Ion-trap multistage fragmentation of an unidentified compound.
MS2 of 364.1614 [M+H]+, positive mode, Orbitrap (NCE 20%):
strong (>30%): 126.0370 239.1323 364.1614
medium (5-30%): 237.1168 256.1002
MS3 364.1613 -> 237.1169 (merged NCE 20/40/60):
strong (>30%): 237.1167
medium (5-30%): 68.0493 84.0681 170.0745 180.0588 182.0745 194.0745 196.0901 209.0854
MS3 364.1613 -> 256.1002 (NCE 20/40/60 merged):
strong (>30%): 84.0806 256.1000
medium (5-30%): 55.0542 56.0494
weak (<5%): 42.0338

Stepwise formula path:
C17H26N5S2+ -(C6H9NS)-> C11H17N4S+
Q: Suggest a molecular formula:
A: C17H25N5S2
Q: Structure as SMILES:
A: CSc1nc(C)c(C)c(N2CCN(Cc3sc(C)nc3C)CC2)n1
Q: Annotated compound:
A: 4-{4-[(2,4-dimethyl-1,3-thiazol-5-yl)methyl]piperazin-1-yl}-5,6-dimethyl-2-(methylsulfanyl)pyrimidine
